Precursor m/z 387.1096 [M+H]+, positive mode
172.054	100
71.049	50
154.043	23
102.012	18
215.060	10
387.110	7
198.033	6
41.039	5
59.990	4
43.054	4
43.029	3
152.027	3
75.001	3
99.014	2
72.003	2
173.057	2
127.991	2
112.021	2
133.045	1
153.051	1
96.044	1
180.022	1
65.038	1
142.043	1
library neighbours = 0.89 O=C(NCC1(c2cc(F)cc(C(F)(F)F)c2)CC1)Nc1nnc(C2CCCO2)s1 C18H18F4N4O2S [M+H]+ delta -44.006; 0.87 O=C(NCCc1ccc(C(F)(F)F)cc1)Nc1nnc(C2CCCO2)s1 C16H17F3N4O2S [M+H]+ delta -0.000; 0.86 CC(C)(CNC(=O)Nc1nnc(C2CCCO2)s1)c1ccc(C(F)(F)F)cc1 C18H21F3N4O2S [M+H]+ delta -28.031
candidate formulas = C16H17F3N4O2S (-0.3 ppm), C18H23FO4S2 (+0.4 ppm), C11H23N4O7PS (-0.5 ppm), C12H16FN8O4P (+1.8 ppm), C11H21F3O11 (-3.3 ppm); 83 CHNOPSFCl formulas within 5 ppm
formula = C16H17F3N4O2S
smiles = CC(NC(=O)Nc1nnc(C2CCCO2)s1)c1cccc(C(F)(F)F)c1
instrument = Orbitrap ID-X, MSn scans merged into one pseudo-MS2
collision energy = merged NCE 20/30/40/60
